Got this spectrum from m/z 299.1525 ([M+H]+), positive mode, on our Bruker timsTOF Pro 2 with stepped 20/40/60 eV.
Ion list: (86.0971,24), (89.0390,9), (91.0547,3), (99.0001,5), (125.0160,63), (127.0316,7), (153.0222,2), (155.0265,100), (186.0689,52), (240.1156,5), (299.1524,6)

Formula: C15H23ClN2O2
Smiles: COc1ccc(Cl)cc1CN(C)C(=O)C(N)C(C)(C)C
